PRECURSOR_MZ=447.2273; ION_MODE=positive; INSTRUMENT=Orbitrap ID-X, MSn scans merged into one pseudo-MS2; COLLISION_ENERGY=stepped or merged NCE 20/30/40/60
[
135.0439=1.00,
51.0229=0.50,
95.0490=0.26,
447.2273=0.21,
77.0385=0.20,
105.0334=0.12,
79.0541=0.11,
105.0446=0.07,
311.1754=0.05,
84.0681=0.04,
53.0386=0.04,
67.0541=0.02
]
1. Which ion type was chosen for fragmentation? [M+H]+
2. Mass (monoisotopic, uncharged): 446.2206
3. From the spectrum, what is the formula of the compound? C27H30N2O4
4. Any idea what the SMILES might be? OC(COc1ccc(-c2ccccc2)cc1)CN1CCN(Cc2ccc3c(c2)OCO3)CC1
